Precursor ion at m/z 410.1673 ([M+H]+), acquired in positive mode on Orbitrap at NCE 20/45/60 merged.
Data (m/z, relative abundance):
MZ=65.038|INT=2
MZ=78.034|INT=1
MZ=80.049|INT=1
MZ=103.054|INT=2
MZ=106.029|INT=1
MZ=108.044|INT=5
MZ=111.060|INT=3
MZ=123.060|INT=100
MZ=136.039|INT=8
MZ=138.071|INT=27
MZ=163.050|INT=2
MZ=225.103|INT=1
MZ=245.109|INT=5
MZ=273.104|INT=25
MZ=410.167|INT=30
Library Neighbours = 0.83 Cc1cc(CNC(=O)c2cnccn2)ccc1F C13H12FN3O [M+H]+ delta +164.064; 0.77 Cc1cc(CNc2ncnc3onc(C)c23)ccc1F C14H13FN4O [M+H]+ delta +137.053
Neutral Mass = 409.1602
Formula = C23H21F2N3O2
Smiles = Cc1cc(CNC(=O)c2cncc(C(=O)NCc3ccc(F)c(C)c3)c2)ccc1F
